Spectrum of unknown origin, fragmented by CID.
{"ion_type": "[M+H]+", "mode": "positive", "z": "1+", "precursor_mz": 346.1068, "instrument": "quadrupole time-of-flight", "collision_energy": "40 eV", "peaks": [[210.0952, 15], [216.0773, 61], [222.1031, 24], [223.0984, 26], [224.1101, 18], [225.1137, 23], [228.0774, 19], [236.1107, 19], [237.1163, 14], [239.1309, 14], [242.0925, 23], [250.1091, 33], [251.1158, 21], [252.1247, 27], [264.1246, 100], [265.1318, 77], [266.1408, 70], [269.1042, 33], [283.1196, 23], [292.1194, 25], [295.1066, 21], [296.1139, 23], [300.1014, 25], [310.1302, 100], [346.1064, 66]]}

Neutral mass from [M+H]+: 346.1068 - 1.0073 = 345.0995 Da.
A 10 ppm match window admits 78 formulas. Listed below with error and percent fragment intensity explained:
C16H16ClN5O2 +0.8 ppm, 91%
C13H25ClFNO2S2 -1.2 ppm, 79%
C12H21ClFNO7 +1.3 ppm, 78%
C14H21ClN3O3P -4.0 ppm, 80%
Formula C16H16ClN5O2 matches the most product ion signal (+0.8 ppm, 11 rings plus double bonds).
Product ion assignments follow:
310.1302 C16H16N5O2+, loss of hydrogen chloride (ClH)
266.1408 C15H16N5+, loss of CHClO2
265.1318 C15H15N5+, loss of CH2ClO2
264.1246 C15H14N5+, loss of CH3ClO2
252.1247 C14H14N5+, loss of C2H3ClO2
250.1091 C14H12N5+, loss of C2H5ClO2
216.0773 C11H10N3O2+, loss of C5H7ClN2
For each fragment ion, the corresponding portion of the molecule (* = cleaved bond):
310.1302 *c1c(C)nn(C)c1C=Cc1cc(C(=O)O)c2c(C)nn(C)c2n1
266.1408 *c1c(C)nn(C)c1C=Cc1cc(*)c2c(C)nn(C)c2n1
265.1318 *c1c(C)nn(C)c1C=Cc1cc(*)c2c(C)nn(C)c2n1
264.1246 *c1c(C)nn(C)c1C=Cc1cc(*)c2c(C)nn(C)c2n1
Hit: 6-[2-(4-chloro-1,3-dimethyl-1H-pyrazol-5-yl)ethenyl]-1,3-dimethyl-1H-pyrazolo[3,4-b]pyridine-4-carboxylic acid, C16H16ClN5O2, Cc1nn(C)c(C=Cc2cc(C(=O)O)c3c(C)nn(C)c3n2)c1Cl
